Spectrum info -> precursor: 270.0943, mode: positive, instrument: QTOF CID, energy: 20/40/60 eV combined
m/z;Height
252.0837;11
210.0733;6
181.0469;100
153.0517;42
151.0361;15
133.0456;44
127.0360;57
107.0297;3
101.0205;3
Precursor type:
[M+H]+
Determine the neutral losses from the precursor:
H2O (water) to 252.0837
What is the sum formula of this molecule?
C13H13F2NO3
SMILES:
O=C(O)CCNC(=O)C1CC1c1cc(F)ccc1F
